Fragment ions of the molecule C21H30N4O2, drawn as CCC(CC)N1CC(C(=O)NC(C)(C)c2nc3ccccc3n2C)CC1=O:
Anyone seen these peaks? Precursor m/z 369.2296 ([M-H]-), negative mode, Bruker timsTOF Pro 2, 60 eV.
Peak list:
mz 83.0499 intens 2 (C5H7O-) | mz 96.0461 intens 6 (C5H6NO-) | mz 102.0354 intens 68 (C7H4N-) | mz 108.0451 intens 3 | mz 116.0376 intens 7 (C7H4N2-) | mz 117.0465 intens 6 (C7H5N2-) | mz 129.0446 intens 9 (C8H5N2-) | mz 131.0617 intens 100 (C8H7N2-) | mz 168.1023 intens 4 (C9H14NO2-) | mz 180.1022 intens 9 (C10H14NO2-) | mz 196.1337 intens 3 (C11H18NO2-)
